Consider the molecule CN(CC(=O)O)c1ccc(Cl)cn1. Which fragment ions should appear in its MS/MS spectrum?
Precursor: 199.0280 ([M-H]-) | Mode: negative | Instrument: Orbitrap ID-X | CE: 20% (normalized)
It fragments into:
199.027 447 C8H8ClN2O2-
155.037 152 C7H8ClN2-
153.022 76 C7H6ClN2-
111.995 999 C5H3ClN-
